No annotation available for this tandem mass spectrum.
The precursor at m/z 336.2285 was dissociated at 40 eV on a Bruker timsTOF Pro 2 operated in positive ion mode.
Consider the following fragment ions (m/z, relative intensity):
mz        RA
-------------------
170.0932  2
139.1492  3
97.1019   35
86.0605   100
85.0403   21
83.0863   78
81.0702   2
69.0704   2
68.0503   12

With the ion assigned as [M+H]+, the free molecule has mass 336.2285 - 1.0073 = 335.2212.
Formula: C18H29N3O3, +1.0 ppm, RDBE 6 (one of 16 candidates at 10 ppm).
Going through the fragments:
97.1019 C7H13+, loss of C11H17N3O3
86.0605 C4H8NO+, loss of C14H22N2O2
85.0403 C3H5N2O+, loss of C15H25NO2
83.0863 C6H11+, loss of C12H19N3O3
68.0503 C4H6N+, loss of C14H24N2O3
Q: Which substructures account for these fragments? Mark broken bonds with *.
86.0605 *C1CC(O)CN1*
85.0403 *c1nnc(C)o1
Identified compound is (3R,5R)-1-(4-butylcyclohexanecarbonyl)-5-(5-methyl-1,3,4-oxadiazol-2-yl)pyrrolidin-3-ol; C18H29N3O3; CCCCC1CCC(C(=O)N2CC(O)CC2c2nnc(C)o2)CC1
